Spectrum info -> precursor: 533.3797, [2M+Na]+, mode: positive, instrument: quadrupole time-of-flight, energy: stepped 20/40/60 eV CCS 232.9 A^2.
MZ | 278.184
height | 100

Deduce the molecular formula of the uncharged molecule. C13H25N3O2. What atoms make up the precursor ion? C26H50N6NaO4+. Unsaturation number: 3.
